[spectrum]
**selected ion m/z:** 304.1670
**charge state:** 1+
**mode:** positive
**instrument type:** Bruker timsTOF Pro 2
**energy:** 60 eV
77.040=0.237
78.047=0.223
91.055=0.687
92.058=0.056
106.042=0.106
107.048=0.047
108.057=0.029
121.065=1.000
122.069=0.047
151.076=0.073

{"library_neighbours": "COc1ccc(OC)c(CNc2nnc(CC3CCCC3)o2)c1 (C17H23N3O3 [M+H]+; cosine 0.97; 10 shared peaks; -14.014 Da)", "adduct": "[M+H]+", "neutral_mass": "303.1583", "formula": "C16H21N3O3", "smiles": "COc1ccc(CN2CCC(c3nc(C)no3)C2)c(OC)c1", "name": "5-{1-[(2,4-dimethoxyphenyl)methyl]pyrrolidin-3-yl}-3-methyl-1,2,4-oxadiazole"}
